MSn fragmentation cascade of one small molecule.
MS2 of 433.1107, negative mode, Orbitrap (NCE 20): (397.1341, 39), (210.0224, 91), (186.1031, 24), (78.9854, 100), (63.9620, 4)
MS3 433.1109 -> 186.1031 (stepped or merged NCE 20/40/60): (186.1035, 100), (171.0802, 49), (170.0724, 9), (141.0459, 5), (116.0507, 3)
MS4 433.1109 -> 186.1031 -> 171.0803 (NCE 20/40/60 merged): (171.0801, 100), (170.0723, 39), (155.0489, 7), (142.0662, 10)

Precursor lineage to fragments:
C20H22ClN4O3S- -(C9H10ClNO3S)-> C11H12N3- -(CH3)-> C10H9N3-
adduct: [M+Cl]-
formula: C20H22N4O3S
smiles: Cc1nn(C)c(NC(=O)Nc2ccc(CS(C)(=O)=O)cc2)c1-c1ccccc1
